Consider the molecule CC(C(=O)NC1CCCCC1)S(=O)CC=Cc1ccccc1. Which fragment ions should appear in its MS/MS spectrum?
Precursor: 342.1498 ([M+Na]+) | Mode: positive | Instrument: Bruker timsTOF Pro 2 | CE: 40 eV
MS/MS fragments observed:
95.0338 <6>[C3H6NNaO+] 98.9874 <10>[C2H4NaOS+] 120.0790 <53>[C6H11NNa+]
122.0566 <4>[C5H9NNaO+] 149.0838 <4> 162.0887 <6>[C8H13NNaO+]
177.1129 <100>[C9H16NNaO+] 225.0815 <32>[C11H15NO2S+]
